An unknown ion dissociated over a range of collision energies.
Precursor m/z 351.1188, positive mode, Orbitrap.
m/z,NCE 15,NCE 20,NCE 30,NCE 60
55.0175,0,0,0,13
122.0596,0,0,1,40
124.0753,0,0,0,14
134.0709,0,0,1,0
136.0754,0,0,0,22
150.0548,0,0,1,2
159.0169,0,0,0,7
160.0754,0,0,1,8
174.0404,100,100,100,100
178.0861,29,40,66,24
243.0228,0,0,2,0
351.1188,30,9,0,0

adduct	[M+H]+
fragments	178.0861 C10H12NO2+; 174.0404 C7H12NS2+; 136.0754 C8H10NO+; 124.0753 C7H10NO+; 122.0596 C7H8NO+; 55.0175 C3H3O+
formula	C17H22N2O2S2
smiles	COc1ccc(NC(=O)CCSc2nc(C(C)(C)C)cs2)cc1
